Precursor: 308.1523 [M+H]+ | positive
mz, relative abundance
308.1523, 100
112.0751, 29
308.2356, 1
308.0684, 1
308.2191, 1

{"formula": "C16H22ClN3O", "smiles": "O=C(NCCN1CCN(c2ccc(Cl)cc2)CC1)C1CC1", "instrument": "Orbitrap ID-X", "collision_energy": "NCE 15"}
